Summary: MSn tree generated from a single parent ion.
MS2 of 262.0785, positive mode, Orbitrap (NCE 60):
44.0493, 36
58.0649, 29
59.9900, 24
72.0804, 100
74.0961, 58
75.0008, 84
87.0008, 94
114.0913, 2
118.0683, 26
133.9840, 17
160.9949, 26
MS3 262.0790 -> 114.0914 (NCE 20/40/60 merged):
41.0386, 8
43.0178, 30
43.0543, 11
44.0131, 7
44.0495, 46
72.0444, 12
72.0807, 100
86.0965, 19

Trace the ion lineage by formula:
C8H16N5OS2+ -(C2H4N4S2)-> C6H12NO+
Q: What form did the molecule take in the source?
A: [M+H]+
Q: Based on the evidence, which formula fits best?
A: C8H15N5OS2
Q: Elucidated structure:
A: CCN(CC)C(=O)CSc1n[nH]c(=S)n1N
